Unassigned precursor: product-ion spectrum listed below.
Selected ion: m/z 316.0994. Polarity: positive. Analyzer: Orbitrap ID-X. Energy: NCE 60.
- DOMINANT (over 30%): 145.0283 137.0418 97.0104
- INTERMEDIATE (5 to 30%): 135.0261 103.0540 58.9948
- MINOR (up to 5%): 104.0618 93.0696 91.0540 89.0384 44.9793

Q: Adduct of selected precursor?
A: [M+H]+
Q: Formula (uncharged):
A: C17H17NO3S
Q: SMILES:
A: CC(O)(CNC(=O)c1cc2ccccc2o1)Cc1ccsc1
